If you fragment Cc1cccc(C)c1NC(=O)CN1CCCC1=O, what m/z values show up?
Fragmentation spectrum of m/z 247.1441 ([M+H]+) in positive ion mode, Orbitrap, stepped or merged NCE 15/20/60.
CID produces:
68.049 (3), 69.033 (15), 70.065 (45), 98.060 (89), 126.055 (100), 247.145 (4)
